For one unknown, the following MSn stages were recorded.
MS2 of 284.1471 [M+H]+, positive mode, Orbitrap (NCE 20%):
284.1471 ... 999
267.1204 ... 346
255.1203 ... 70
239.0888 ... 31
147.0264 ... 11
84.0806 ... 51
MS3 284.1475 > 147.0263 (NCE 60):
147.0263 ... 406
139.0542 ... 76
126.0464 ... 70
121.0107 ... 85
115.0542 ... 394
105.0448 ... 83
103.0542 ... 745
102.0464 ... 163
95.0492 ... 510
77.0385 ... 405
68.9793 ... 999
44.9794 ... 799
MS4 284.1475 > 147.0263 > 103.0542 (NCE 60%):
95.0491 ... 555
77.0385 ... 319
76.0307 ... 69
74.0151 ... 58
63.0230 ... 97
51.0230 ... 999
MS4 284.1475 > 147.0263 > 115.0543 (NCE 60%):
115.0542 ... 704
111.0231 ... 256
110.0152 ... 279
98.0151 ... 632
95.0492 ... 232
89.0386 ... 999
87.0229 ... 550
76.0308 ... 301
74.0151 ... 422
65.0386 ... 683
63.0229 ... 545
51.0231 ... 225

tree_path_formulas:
C18H22NS+ -(C9H15N)-> C9H7S+ -(CS)-> C8H7+
C18H22NS+ -(C9H15N)-> C9H7S+ -(S)-> C9H7+
Question: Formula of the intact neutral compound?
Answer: C18H21NS
Question: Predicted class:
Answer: Organoheterocyclic compounds > Piperidines > Phenylpiperidines
Question: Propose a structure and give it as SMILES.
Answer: Cc1ccc(Sc2ccccc2C2CCNCC2)cc1
Question: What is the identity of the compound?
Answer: Tedatioxetine
